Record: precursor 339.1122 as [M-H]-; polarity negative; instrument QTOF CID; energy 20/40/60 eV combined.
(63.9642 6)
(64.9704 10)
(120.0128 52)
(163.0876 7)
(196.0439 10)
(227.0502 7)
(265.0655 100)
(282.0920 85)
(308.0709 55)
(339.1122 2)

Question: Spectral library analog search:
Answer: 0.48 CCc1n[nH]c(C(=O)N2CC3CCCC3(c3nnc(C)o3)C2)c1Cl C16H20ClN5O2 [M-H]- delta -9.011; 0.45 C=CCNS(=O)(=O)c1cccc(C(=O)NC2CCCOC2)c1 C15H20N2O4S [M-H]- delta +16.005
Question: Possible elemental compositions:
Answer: C14H20N4O4S (-3.1 ppm), C14H26ClFN2S2 (-4.5 ppm), C11H18F6N2O3 (-7.9 ppm); 71 CHNOPSFCl formulas within 10 ppm
Question: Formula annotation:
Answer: C14H20N4O4S
Question: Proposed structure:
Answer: c1c(C(=O)NCCNC(=O)NC)cccc1S(=O)(=O)NCC=C
